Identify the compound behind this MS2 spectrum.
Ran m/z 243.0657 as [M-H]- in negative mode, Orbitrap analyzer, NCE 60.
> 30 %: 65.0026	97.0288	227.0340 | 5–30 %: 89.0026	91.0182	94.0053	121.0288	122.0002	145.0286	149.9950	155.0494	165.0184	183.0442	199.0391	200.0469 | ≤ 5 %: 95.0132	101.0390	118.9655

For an [M-H]- ion, the uncharged species has mass 243.0657 + 1.0073 = 244.0730 Da.
The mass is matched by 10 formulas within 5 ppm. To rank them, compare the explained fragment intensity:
C14H12O4 -2.4 ppm, 99%
C12H14F2OS -1.5 ppm, 73%
C8H13N4O3P +1.8 ppm, 63%
The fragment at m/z 97.0288 argues against C12H14F2OS, since only C14H12O4 gives a fit, namely C5H5O2-.
Fragment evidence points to C14H12O4; deviation -2.4 ppm, 9 rings plus double bonds.
Annotated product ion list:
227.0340 C13H7O4-, loss of CH4
165.0184 C8H5O4-, loss of benzene (C6H6)
149.9950 C7H2O4-, loss of C7H9
97.0288 C5H5O2-, loss of C9H6O2
89.0026 C6HO-, loss of C8H10O3
Taken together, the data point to Cotoin (C14H12O4; COc1cc(O)c(C(=O)c2ccccc2)c(O)c1).
Natural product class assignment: Polyketides; Phloroglucinols
